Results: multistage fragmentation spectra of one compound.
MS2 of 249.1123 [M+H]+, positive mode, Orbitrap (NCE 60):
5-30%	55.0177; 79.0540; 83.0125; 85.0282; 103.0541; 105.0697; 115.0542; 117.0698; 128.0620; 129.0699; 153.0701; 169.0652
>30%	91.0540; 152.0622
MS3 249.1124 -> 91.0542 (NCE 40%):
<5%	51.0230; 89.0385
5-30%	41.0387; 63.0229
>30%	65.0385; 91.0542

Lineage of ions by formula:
C14H17O4+ -(C7H10O4)-> C7H7+
Which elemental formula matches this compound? C14H16O4. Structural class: Phenylpropanoids and polyketides > Kavalactones. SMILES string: COC1=CC(=O)OC(CCc2ccccc2)C1O. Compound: (+)-Dihydrokawain-5-ol.
